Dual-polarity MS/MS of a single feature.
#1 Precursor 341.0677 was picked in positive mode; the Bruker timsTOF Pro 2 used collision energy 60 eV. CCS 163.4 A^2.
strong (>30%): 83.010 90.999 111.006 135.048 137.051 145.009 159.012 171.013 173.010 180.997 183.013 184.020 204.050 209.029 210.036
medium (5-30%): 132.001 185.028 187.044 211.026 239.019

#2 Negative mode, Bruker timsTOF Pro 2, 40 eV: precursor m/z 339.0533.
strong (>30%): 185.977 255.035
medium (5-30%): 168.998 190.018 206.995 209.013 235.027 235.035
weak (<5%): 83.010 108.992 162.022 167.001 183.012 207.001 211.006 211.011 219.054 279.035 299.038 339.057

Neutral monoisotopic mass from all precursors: 340.0604 from 341.0677 as [M+H]+; 340.0606 from 339.0533 as [M-H]-.
FORMULA: C13H13ClF4N2O2
FRAGMENTS: from the [M-H]- precursor, 255.035 C11H9ClFN2O2-; 235.027 C11H8ClN2O2-; 209.013 C9H6ClN2O2-; 190.018 C9H3FN2O2-; 168.998 C7H3ClFN2-
SMILES: c1(F)c(Cl)ccc(NC(=O)CC(F)(F)F)c1N1CCOCC1
